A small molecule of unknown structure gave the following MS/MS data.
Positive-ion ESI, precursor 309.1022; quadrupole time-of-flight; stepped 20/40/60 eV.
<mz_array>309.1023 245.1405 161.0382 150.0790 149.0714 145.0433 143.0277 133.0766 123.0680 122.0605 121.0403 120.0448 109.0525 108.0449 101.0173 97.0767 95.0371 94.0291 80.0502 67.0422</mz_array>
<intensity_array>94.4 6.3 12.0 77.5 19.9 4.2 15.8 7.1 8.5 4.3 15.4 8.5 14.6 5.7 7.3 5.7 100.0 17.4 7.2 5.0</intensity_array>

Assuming [M+H]+, what neutral mass results? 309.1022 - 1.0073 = 308.0949 Da.
Tolerance 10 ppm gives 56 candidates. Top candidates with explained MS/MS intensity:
C10H17FN4O4S -1.7 ppm, 94%
C13H16N4O3S +2.0 ppm, 96%
C11H21N2O4PS -3.4 ppm, 96%
C8H17ClN8OS +4.8 ppm, 91%
Tied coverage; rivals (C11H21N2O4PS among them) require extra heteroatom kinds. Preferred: C13H16N4O3S, +2.0 ppm, RDBE 8.
Explaining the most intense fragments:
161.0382 C5H9N2O2S+, loss of C8H8N2O
150.0790 C8H10N2O+, loss of C5H7N2O2S
149.0714 C8H9N2O+, loss of C5H8N2O2S
143.0277 C5H7N2OS+, loss of C8H10N2O2
121.0403 C6H5N2O+, loss of C7H12N2O2S
120.0448 C7H6NO+, loss of C6H11N3O2S
101.0173 C3H5N2S+, loss of C10H12N2O3
94.0291 C5H4NO+, loss of C8H13N3O2S
80.0502 C5H6N+, loss of C8H11N3O3S
Parts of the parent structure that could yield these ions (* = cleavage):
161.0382 *S(=O)(=O)c1cn(C)c(C)n1
150.0790 *N1CC(C)Oc2ncccc21
149.0714 *N1CC(C)Oc2ncccc21
120.0448 *c1cccnc1OC(*)C
These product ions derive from Cc1nc(S(=O)(=O)N2CC(C)Oc3ncccc32)cn1C, molecular formula C13H16N4O3S.
Caveat: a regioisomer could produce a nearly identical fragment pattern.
